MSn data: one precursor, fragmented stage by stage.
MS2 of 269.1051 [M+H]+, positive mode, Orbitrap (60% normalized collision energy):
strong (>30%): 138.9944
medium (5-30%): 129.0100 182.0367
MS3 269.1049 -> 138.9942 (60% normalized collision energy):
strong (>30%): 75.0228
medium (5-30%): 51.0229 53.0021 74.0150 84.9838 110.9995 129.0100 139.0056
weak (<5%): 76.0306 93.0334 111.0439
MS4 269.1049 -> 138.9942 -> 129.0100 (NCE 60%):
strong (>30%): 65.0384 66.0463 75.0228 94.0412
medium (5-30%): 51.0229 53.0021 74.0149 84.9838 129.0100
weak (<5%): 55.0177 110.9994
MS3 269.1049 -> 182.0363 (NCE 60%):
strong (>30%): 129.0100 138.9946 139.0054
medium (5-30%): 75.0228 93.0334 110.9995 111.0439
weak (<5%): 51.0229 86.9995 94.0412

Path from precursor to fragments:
C13H18ClN2O2+ -(C6H14N2O)-> C7H4ClO+
C13H18ClN2O2+ -(C4H9NO)-> C9H9ClNO+
formula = C13H17ClN2O2
class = Benzoic acids and derivatives
smiles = O=C(NCCN1CCOCC1)c1ccc(Cl)cc1
name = moclobemide
